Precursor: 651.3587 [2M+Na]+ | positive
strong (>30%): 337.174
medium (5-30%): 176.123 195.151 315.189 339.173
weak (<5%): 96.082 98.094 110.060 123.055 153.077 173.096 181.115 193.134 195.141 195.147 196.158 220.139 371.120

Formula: C16H22N6O
Fragments: 337.174 C16H22N6NaO+, 123.055 C6H7N2O+
Smiles: Cc1nn(C)cc1C(=O)N1CCCC1c1ccc(N(C)C)nn1
Instrument: Bruker timsTOF Pro 2
Collision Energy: 60 eV
Ccs: 253.3
